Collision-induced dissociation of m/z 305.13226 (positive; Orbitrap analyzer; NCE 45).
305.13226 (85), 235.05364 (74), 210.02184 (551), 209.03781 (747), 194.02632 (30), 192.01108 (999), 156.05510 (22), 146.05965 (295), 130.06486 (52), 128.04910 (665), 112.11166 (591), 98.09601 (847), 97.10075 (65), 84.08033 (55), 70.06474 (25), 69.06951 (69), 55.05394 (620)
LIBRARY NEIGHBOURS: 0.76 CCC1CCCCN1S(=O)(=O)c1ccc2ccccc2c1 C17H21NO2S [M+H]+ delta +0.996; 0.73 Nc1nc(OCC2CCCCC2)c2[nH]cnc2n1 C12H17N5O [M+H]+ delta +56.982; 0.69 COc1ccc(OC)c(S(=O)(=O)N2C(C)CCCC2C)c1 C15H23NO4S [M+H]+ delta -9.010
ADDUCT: [M+H]+
CANDIDATE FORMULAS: C16H17F5 (-0.2 ppm), C16H20N2O2S (+1.4 ppm), C11H23F3N2S2 (-1.6 ppm); 22 CHNOPSFCl formulas within 5 ppm
FORMULA: C16H20N2O2S
FRAGMENTS: 209.03781 C9H9N2O2S+, 192.01108 C9H6NO2S+, 128.04910 C9H6N+, 98.09601 C6H12N+, 55.05394 C4H7+
GROUPS: sulfonamide, benzene ring, pyridine, piperidine
SMILES: CC1CCCC(C)N1S(=O)(=O)c1cccc2cccnc12
